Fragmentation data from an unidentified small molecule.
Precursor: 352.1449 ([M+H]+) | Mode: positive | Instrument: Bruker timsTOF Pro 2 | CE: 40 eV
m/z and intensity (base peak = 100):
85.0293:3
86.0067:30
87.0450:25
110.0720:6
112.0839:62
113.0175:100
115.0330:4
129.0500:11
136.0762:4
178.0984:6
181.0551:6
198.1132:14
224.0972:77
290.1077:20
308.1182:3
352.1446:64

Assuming [M+H]+, what neutral mass results? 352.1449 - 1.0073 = 351.1376 Da.
Of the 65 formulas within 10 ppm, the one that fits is C15H21N5O3S (+3.2 ppm, RDBE 8).
Taking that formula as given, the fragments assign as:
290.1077 C13H16N5OS+, loss of C2H6O2
224.0972 C9H14N5S+, loss of C6H8O3
198.1132 C10H16NO3+, loss of C5H6N4S
181.0551 C7H9N4S+, loss of C8H13NO3
136.0762 C8H10NO+, loss of C7H12N4O2S
87.0450 C4H7O2+, loss of C11H15N5OS
85.0293 C4H5O2+, loss of C11H17N5OS
All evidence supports C15H21N5O3S with the connectivity Cc1cn2nc(N3CCN(C(=O)CC4COCCO4)CC3)sc2n1.
